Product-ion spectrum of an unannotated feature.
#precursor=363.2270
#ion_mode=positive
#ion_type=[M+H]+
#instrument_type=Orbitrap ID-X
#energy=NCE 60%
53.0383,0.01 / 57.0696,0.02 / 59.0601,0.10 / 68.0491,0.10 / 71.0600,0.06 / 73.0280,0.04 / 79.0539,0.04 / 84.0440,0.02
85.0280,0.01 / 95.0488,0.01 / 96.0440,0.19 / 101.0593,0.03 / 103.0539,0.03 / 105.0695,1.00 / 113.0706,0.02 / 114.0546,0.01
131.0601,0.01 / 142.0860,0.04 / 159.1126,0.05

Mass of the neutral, [M+H]+ basis: 363.2270 - 1.0073 = 362.2197 Da
Mass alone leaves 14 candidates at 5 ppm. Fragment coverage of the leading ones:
C14H31N6O3P +0.5 ppm, 98%
C13H27FN8O3 +2.0 ppm, 98%
C20H30N2O4 -2.3 ppm, 100%
C13H30N8O2S -4.2 ppm, 98%
Tied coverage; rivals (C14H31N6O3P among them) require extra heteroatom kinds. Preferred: C20H30N2O4, -2.3 ppm, RDBE 7.
Fragment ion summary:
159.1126 C7H15N2O2+, loss of C13H16O2
142.0860 C7H12NO2+, loss of C13H19NO2
105.0695 C8H9+, loss of C12H22N2O4
96.0440 C5H6NO+, loss of C15H25NO3
79.0539 C6H7+, loss of C14H24N2O4
73.0280 C3H5O2+, loss of C17H26N2O2
68.0491 C4H6N+, loss of C16H25NO4
Likely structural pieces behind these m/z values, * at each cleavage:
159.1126 *NC1CN(*)CC1C(=O)OCC
105.0695 *C(C)c1ccccc1
79.0539 *c1ccccc1
73.0280 *C(=O)OCC
Hence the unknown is C(=O)(OC(C)(C)C)N1CC(NC(C)c2ccccc2)C(C(=O)OCC)C1, corresponding to C20H30N2O4.
